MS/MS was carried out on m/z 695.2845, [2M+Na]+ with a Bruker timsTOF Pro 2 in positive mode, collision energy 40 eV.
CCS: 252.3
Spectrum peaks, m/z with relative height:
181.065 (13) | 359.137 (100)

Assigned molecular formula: C20H20N2O3. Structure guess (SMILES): O=C(CCN1CCCC1=O)NC1c2ccccc2Oc2ccccc21.
